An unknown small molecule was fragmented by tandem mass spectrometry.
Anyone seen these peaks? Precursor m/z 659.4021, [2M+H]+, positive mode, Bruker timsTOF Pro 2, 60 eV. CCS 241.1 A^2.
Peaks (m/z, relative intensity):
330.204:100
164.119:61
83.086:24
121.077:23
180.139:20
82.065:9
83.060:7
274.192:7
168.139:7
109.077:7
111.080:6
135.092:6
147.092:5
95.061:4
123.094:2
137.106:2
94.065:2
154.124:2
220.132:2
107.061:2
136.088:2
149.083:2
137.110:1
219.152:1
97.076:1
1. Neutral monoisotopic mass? 329.1964
2. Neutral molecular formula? C16H23N7O
3. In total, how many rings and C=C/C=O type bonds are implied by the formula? 9
4. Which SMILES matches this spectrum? O=C(CC1CCCC1)N1CCCN(c2ccc3nnnn3n2)CC1
